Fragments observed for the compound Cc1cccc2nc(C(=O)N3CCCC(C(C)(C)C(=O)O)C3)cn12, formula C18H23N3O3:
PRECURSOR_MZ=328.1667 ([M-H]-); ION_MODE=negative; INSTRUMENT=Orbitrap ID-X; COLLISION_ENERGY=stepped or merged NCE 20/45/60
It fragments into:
**over 30%** 131.0609; 328.1666
**up to 5%** 107.0610
